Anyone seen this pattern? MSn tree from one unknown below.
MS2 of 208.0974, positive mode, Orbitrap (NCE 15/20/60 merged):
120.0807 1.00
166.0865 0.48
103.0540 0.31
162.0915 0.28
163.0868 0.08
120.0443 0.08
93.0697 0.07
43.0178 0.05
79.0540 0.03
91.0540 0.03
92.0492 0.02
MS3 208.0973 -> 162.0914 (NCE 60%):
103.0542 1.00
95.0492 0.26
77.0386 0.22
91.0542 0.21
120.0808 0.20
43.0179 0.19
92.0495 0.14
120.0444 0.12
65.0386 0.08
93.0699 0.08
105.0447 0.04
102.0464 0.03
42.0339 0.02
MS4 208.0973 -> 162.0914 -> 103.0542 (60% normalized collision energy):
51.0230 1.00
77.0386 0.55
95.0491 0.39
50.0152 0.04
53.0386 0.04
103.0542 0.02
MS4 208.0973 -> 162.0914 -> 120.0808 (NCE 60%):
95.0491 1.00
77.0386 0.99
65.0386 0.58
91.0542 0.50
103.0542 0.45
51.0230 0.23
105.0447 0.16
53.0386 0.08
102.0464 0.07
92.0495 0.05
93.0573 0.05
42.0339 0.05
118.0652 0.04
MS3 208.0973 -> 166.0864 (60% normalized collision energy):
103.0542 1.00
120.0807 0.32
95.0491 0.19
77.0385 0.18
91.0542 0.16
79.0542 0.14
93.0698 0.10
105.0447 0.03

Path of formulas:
C11H14NO3+ -(CH2O2)-> C10H12NO+ -(C2H5NO)-> C8H7+
C11H14NO3+ -(CH2O2)-> C10H12NO+ -(C2H2O)-> C8H10N+
C11H14NO3+ -(C2H2O)-> C9H12NO2+
Which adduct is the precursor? [M+H]+
Give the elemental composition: C11H13NO3
Superclass/class: Organic acids and derivatives > Carboxylic acids and derivatives > Amino acids, peptides, and analogues
Predicted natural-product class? Amino acids and Peptides / Small peptides / Dipeptides
Compound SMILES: CC(=O)NC(Cc1ccccc1)C(=O)O
Which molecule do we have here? N-Acetyl-L-phenylalanine
Known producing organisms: Caenorhabditis elegans
